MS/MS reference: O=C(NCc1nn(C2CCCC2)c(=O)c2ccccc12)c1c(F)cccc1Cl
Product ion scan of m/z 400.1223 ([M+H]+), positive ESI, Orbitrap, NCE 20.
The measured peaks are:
mz,intensity,formula
82.0650,58,
146.0599,72,
156.9856,27,C7H3ClFO+
159.0553,109,C9H7N2O+
215.1181,26,C13H15N2O+
227.1180,999,C14H15N2O+
314.0494,22,C16H10ClFN3O+
332.0597,725,C16H12ClFN3O2+
400.1222,292,C21H20ClFN3O2+
